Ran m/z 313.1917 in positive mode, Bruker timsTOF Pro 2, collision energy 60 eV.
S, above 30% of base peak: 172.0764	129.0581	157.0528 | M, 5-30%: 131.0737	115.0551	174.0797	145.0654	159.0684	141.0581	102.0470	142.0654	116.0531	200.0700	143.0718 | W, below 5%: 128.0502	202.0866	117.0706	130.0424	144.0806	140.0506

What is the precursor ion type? [M+H]+. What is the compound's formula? C19H24N2O2. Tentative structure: COc1ccc2nc(C)c(C(=O)NC3CCC(C)CC3)cc2c1. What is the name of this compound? 6-methoxy-2-methyl-N-(4-methylcyclohexyl)quinoline-3-carboxamide.
